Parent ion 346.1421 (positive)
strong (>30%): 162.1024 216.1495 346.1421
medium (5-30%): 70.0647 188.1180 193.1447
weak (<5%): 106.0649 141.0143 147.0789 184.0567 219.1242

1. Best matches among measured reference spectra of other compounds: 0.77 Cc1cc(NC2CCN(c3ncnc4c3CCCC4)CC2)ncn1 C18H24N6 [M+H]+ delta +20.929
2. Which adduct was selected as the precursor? [M+H]+
3. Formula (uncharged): C17H20ClN5O
4. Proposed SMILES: Clc1cnc(OC2CCN(c3ncnc4c3CCCC4)CC2)nc1
5. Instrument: Orbitrap ID-X
6. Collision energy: merged NCE 20/30/60
